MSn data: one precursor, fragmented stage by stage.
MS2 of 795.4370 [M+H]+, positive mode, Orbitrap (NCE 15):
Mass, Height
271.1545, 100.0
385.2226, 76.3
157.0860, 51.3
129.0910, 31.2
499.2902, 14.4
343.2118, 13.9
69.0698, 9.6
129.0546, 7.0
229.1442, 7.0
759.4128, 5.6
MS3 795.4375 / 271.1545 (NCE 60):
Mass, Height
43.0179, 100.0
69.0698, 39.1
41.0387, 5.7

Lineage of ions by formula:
C38H67O17+, minus C24H44O12 gives C14H23O5+
Which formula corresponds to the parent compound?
C38H66O17
Class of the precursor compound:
Organic acids and derivatives > Carboxylic acids and derivatives > Hexacarboxylic acids and derivatives
2D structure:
CCC(C)C(OC(C)=O)C(=O)OC(C(=O)OC(C(=O)OC(C(=O)OC(C(=O)OCC(O)C(O)C(O)C(O)CO)C(C)CC)C(C)CC)C(C)CC)C(C)CC
